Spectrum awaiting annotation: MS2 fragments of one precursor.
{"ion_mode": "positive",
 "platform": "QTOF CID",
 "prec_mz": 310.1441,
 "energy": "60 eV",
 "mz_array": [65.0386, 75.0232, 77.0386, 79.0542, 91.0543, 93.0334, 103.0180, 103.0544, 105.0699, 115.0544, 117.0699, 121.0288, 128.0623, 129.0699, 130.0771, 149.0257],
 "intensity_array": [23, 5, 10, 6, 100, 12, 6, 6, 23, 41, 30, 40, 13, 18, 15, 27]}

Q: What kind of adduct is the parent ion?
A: [M+H]+
Q: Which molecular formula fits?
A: C19H19NO3
Q: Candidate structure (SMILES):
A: O=C(O)c1ccc(C(=O)NC(Cc2ccccc2)C2CC2)cc1
